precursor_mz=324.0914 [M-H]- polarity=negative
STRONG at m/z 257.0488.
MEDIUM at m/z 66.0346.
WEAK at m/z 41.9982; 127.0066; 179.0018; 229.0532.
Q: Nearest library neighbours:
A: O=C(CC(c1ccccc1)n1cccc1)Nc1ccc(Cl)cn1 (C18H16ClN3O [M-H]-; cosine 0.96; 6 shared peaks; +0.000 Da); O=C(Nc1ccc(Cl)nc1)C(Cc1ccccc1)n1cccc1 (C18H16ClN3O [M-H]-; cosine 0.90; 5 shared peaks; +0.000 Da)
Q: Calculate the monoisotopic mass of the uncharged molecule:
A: 325.0982
Q: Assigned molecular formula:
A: C18H16ClN3O
Q: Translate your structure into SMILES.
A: O=C(Nc1ccc(Cl)cn1)C(Cc1ccccc1)n1cccc1
Q: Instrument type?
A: Orbitrap ID-X
Q: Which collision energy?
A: 30% (normalized)
